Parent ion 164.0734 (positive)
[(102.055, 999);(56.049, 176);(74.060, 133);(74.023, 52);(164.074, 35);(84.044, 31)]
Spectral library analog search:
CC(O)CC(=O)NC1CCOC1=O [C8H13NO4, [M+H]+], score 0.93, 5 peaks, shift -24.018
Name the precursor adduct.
[M]+
Provide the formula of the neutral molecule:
C6H14NO2S+
Determine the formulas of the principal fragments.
102.055 C4H8NO2+, 84.044 C4H6NO+, 74.060 C3H8NO+, 74.023 C2H4NO2+, 56.049 C3H6N+
Q: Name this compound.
S-Methyl-L-methionine
Give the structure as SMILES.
C[S+](C)CCC(N)C(=O)O
Producer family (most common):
Brassicaceae
Instrument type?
Orbitrap ID-X
Which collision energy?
15% (normalized)
